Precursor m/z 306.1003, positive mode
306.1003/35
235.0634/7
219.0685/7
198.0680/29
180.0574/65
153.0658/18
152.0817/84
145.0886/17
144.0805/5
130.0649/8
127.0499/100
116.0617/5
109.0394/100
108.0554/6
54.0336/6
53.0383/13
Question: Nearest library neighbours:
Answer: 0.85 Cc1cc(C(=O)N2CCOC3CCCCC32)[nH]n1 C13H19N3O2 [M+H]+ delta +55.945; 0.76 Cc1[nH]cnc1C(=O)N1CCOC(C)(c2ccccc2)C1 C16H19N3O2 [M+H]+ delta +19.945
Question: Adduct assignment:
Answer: [M+H]+
Question: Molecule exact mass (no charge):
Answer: 305.0931
Question: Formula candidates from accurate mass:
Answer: C15H16ClN3O2 (-0.3 ppm), C12H19NO6S (-0.9 ppm), C8H13ClFN9O (+4.8 ppm); 22 CHNOPSFCl formulas within 5 ppm
Question: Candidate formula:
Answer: C15H16ClN3O2
Question: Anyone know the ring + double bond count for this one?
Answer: 9
Question: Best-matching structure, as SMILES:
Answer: Cc1cc(C(=O)N2CCOC(c3ccc(Cl)cc3)C2)n[nH]1
Question: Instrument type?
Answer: Orbitrap ID-X
Question: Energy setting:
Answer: NCE 20/30/60 merged
